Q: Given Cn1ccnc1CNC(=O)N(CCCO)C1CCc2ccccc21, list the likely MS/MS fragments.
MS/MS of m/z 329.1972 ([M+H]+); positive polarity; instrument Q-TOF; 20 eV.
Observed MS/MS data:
strong, above 30% of base peak: 138.067 [C6H8N3O+] 192.139 [C12H18NO+] 117.070 [C9H9+] | medium, 5-30%: 213.135 [C9H17N4O2+] 112.087 [C5H10N3+] 76.076 [C3H10NO+] 95.061 [C5H7N2+] | weak, below 5%: 329.198 [C18H25N4O2+]
